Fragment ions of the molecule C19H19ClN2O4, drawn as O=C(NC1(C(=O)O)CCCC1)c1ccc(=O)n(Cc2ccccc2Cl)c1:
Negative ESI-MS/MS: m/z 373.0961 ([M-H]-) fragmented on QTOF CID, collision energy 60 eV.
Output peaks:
81.0338:0.19
93.0213:1.00
122.0250:0.39
160.0748:0.23
161.0721:0.65
182.0604:0.48
203.0818:0.59
216.0199:0.14
